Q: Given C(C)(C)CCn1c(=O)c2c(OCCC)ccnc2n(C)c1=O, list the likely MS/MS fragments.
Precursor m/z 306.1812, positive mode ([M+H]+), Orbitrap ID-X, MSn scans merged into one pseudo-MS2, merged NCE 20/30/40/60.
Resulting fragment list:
m/z	RelativeIntensity
43.0543	5
53.0021	2
55.0178	5
70.0286	11
78.0337	2
82.0286	19
124.0392	28
151.0501	49
169.0608	3
194.0560	100
264.1342	97
306.1812	10
